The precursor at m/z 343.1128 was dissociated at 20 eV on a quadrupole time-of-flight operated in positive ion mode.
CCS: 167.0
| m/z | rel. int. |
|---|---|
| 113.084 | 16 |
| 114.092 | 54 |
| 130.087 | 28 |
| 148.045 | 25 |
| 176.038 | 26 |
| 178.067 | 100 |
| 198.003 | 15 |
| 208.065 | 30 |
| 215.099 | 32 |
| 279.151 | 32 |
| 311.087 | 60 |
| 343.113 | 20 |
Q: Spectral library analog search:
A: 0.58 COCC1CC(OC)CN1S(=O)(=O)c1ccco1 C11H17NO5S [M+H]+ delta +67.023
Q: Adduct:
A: [M+H]+
Q: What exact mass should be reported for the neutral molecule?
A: 342.1050
Q: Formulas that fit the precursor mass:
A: C9H19ClN6O6 (+0.2 ppm), C15H17ClF2N4O (-1.1 ppm), C15H19FN2O4S (+1.7 ppm), C12H24Cl2N4OS (+2.2 ppm); 86 CHNOPSFCl formulas within 10 ppm
Q: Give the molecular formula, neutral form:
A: C15H19FN2O4S
Q: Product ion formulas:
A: 311.087 C14H16FN2O3S+, 208.065 C7H14NO4S+, 198.003 C8H5FNO2S+, 148.045 C5H10NO2S+, 130.087 C6H12NO2+, 114.092 C6H12NO+, 113.084 C6H11NO+
Q: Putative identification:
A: 4-fluoro-3-{[(2S,4S)-4-methoxy-2-(methoxymethyl)pyrrolidin-1-yl]sulfonyl}-1H-indole
Q: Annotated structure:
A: COCC1CC(OC)CN1S(=O)(=O)c1c[nH]c2cccc(F)c12
